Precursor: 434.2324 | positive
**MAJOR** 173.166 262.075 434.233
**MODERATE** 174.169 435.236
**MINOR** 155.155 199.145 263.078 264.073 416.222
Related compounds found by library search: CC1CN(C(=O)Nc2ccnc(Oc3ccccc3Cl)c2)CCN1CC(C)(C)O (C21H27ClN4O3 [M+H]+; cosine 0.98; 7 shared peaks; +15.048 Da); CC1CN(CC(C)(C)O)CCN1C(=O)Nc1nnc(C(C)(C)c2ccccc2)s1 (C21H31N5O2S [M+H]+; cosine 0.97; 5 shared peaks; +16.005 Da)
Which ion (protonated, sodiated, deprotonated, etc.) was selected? [M+H]+
What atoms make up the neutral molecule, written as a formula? C22H32ClN5O2
Fragment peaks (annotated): 262.075 C13H13ClN3O+; 173.166 C9H21N2O+; 155.155 C9H19N2+
Deduced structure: CC(C)c1c(NC(=O)N2CCN(CC(C)(C)O)C(C)C2)cnn1-c1ccccc1Cl
Instrument: Bruker timsTOF Pro 2
Which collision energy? 20 eV
Collision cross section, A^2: 206.0
